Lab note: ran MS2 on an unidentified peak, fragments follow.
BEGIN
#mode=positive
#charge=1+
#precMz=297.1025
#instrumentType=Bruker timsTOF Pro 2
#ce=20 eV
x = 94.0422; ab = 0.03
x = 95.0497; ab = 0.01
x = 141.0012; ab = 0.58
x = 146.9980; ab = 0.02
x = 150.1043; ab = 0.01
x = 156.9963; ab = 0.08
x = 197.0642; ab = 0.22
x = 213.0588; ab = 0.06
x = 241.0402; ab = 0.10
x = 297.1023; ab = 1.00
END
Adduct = [M+H]+
Formula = C12H16N4O3S
Smiles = CC(C)COc1ccc(S(=O)(=O)Nc2c[nH]nn2)cc1
